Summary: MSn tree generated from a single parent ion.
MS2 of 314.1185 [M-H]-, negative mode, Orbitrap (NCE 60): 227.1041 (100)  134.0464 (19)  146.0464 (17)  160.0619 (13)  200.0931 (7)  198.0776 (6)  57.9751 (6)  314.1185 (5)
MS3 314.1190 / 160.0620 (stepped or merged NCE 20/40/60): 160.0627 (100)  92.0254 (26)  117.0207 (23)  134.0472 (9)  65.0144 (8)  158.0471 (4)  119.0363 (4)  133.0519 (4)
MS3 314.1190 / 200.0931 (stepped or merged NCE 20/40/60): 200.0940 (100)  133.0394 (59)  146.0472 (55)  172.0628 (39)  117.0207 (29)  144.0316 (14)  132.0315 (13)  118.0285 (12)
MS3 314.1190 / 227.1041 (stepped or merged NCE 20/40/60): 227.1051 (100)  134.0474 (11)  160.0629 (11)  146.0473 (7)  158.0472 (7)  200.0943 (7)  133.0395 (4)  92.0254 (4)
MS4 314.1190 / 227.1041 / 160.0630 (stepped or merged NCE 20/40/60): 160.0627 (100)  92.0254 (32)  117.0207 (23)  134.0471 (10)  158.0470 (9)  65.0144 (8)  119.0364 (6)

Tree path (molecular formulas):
C14H16N7S-, minus C7H10N2S gives C7H6N5-
C14H16N7S-, minus C4H6N2S gives C10H10N5-
formula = C14H17N7S
smiles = CCc1nnc(C2CCN(c3ncnc4nc[nH]c34)CC2)s1
name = 6-[4-(5-ethyl-1,3,4-thiadiazol-2-yl)piperidin-1-yl]-9H-purine
